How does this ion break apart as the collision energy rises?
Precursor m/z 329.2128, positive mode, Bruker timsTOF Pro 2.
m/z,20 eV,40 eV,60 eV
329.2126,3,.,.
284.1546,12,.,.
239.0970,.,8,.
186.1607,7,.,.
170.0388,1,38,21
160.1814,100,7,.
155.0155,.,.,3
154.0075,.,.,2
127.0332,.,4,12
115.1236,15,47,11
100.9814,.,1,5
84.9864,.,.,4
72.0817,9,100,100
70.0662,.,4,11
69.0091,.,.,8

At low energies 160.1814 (C8H22N3+) dominates the spectrum; 72.0817 (C4H10N+) does so at high energies.
Adduct	[M+H]+
Formula	C14H28N6OS
Smiles	CC(C)c1nnc(NC(=O)N(CCN(C)C)CCN(C)C)s1
